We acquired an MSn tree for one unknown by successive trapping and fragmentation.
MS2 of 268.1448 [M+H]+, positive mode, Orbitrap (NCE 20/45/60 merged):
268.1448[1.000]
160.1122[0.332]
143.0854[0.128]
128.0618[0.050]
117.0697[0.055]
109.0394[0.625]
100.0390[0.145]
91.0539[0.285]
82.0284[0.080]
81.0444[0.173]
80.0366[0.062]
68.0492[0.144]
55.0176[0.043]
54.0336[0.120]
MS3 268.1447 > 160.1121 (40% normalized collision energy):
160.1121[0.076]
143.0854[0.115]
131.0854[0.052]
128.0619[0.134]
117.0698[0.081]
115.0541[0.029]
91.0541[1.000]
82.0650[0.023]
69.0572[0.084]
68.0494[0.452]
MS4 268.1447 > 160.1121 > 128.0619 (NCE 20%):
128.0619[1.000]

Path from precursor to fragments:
C16H18N3O+ -(C5H4N2O)-> C11H14N+ -(CH6N)-> C10H8+
Which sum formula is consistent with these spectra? C16H17N3O
Candidate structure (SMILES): O=C(c1ccnnc1)N1CCC(Cc2ccccc2)C1
